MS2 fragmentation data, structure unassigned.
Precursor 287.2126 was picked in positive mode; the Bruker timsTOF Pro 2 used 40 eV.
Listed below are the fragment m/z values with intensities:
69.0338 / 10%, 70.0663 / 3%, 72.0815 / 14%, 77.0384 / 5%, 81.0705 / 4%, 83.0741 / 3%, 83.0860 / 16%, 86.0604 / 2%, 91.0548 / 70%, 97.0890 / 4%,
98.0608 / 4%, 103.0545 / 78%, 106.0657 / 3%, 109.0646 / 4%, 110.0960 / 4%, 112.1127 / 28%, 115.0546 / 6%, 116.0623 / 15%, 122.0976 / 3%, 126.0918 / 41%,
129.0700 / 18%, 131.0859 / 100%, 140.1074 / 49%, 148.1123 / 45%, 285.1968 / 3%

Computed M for [M+H]+: 287.2126 - 1.0073 = 286.2053
10 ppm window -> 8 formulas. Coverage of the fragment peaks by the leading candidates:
C15H27FN2O2 -1.2 ppm, 35%
C18H26N2O +2.8 ppm, 99%
C8H24F2N8O +4.2 ppm, 16%
C11H23FN8 +8.2 ppm, 41%
C15H30N2OS -8.9 ppm, 34%
Checked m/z 98.0608 again - fits C5H8NO+ under C18H26N2O, nothing fits under C11H23FN8.
Most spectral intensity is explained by C18H26N2O; it sits at +2.8 ppm with RDBE 7.
Breaking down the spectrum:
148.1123 C10H14N+, loss of C8H13NO
140.1074 C8H14NO+, loss of C10H13N
131.0859 C10H11+, loss of C8H16N2O
126.0918 C7H12NO+, loss of C11H15N
112.1127 C7H14N+, loss of C11H13NO
103.0545 C8H7+, loss of C10H20N2O
91.0548 C7H7+, loss of C11H20N2O
ID: CCC1C(C(=O)NCC2(c3ccccc3)CC2)CCN1C  FORMULA: C18H26N2O
